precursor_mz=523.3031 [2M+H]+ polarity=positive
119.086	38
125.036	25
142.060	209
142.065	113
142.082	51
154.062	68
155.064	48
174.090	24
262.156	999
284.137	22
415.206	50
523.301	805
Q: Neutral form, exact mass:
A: 261.1477
Q: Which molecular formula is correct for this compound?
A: C14H19N3O2
Q: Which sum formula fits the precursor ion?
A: C28H39N6O4+
Q: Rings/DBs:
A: 7
Q: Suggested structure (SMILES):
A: COc1cc(C(=O)N2CC3(CCC3)C2C2CC2)n[nH]1
Q: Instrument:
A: Bruker timsTOF Pro 2
Q: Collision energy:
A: 20 eV
Q: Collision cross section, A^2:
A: 231.6
